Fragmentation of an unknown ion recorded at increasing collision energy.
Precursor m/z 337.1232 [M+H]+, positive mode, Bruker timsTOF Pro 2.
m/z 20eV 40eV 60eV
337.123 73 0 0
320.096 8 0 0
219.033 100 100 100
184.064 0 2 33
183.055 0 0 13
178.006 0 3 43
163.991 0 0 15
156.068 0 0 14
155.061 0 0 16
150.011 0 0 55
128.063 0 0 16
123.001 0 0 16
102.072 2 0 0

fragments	219.033 C11H8ClN2O+, 183.055 C11H7N2O+
formula	C16H18ClFN4O
smiles	Cn1cc(C(=O)NCC2CC(F)CN2)c(-c2ccccc2Cl)n1
